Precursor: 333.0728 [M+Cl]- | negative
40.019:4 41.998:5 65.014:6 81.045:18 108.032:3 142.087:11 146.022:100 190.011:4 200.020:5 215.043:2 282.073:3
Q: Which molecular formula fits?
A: C13H13F3N4O
Q: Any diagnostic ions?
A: 41.998 = cyanate
Q: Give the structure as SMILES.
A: Cc1cc(C(=O)NC(C)c2ccc(C(F)(F)F)nc2)n[nH]1
Q: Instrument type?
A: Orbitrap ID-X
Q: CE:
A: 60% (normalized)
